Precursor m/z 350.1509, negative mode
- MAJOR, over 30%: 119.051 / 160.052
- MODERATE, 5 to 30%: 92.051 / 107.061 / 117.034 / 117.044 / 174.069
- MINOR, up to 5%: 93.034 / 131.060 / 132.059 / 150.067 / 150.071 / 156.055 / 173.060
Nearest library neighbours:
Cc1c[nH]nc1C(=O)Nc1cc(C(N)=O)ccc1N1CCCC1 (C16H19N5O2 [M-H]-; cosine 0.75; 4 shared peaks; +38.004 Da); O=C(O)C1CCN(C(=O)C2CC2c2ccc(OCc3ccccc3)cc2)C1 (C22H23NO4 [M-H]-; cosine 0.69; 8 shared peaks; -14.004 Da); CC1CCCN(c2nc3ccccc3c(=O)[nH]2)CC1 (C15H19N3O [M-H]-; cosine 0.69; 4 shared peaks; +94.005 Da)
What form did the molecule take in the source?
[M-H]-
Proposed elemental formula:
C20H21N3O3
Assign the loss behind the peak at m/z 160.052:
C12H14O2
Report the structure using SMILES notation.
NC(=O)c1ccc(N2CCCC2)c(NC(=O)C2Cc3ccccc3O2)c1
Any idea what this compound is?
N-[5-carbamoyl-2-(pyrrolidin-1-yl)phenyl]-2,3-dihydro-1-benzofuran-2-carboxamide
MS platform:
Bruker timsTOF Pro 2
Energy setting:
60 eV
Collision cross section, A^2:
188.4
